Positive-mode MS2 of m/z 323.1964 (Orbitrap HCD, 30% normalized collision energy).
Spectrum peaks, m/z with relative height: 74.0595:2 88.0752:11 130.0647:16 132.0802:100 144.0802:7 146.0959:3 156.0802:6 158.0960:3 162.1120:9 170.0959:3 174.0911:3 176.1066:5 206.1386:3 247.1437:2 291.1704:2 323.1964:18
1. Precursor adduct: [M+H]+
2. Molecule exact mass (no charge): 322.1893
3. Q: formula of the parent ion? C17H27N2O4+
4. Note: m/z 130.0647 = C9H8N+
5. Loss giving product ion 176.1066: C6H13NO3
6. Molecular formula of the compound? C17H26N2O4
7. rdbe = 6
8. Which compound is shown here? 1-[(2-HYDROXY-3-METHOXYPROPYL)(2-HYDROXYETHYL)AMINO]-3-(1H-INDOL-1-YL)PROPAN-2-OL
9. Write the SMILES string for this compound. COCC(O)CN(CCO)CC(O)Cn1ccc2ccccc21
